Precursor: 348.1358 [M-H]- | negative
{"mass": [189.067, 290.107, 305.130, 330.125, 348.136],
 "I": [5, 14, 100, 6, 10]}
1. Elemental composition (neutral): C20H19N3O3
2. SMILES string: COc1ccc2cc(C(=O)N3CCc4ccccc4C3C(N)=O)[nH]c2c1
3. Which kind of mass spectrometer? Bruker timsTOF Pro 2
4. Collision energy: 20 eV
5. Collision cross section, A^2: 186.7
